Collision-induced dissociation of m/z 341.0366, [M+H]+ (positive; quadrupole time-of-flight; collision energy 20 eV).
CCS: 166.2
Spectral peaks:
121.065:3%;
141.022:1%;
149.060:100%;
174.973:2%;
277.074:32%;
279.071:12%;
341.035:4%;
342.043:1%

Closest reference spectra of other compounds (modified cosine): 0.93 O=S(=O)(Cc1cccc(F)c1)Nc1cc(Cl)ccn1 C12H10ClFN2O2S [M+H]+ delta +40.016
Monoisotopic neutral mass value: 340.0285
Which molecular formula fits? C14H13ClN2O4S
Major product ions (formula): 149.060 C9H9O2+; 121.065 C8H9O+
Loss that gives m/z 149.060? C5H5ClN2O2S
What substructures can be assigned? ester, methoxy, sulfonamide, benzene ring, pyridine, aryl chloride
Which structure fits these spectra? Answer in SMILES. COC(=O)c1ccc(CS(=O)(=O)Nc2ncccc2Cl)cc1
